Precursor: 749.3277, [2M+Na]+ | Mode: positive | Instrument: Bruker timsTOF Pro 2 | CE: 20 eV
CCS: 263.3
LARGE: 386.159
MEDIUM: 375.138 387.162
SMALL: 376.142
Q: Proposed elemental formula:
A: C20H21N5O2
Q: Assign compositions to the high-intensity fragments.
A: 386.159 C20H21N5NaO2+
